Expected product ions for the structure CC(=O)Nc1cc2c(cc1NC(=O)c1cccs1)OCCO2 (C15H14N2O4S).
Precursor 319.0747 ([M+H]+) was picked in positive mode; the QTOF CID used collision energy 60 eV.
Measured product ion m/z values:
strong (>30%): 110.9901 [C5H3OS+]
medium (5-30%): 203.0281 [C10H7N2OS+] 110.0475 82.9948 [C4H3S+]
weak (<5%): 166.0737 [C8H10N2O2+] 135.0554 [C7H7N2O+] 112.9860 94.0287
Ion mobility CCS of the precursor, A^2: 170.1
